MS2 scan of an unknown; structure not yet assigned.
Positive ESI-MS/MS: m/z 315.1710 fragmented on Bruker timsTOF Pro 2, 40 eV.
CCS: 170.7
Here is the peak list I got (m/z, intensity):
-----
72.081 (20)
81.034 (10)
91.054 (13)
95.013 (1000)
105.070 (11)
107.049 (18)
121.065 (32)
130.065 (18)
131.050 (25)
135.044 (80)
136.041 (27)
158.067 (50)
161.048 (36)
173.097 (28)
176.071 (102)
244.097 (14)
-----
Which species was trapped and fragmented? [M+H]+. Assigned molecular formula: C18H22N2O3. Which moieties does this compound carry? amide, methoxy, tertiary amine, benzene ring, pyrrolidine, furan. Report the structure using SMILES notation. COc1ccccc1C(CNC(=O)c1ccco1)N1CCCC1.
